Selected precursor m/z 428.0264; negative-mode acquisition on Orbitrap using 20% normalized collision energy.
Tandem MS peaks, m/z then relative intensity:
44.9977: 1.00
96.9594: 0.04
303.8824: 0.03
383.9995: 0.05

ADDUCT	[M+HCOO]-
FORMULA	C15H15BrFN3O3
PRECURSOR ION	C16H16BrFN3O5-
SMILES	CCc1nnc(C2CC(O)CN2C(=O)c2cc(F)cc(Br)c2)o1
